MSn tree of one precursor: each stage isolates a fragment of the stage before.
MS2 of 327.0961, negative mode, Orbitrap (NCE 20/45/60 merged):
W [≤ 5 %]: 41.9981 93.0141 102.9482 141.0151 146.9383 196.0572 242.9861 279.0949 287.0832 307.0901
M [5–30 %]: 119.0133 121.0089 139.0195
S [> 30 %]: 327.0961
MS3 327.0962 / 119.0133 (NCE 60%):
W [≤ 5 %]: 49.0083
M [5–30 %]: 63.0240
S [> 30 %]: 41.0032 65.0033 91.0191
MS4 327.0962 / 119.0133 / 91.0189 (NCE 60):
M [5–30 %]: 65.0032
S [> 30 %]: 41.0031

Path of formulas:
C15H14F3N2O3-, minus C8H11F3N2O gives C7H3O2-, minus CO gives C6H3O-
{"adduct": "[M-H]-", "formula": "C15H15F3N2O3", "smiles": "O=C(c1cc(O)ccc1C(F)(F)F)N1CCN(C2CC2)C(=O)C1"}
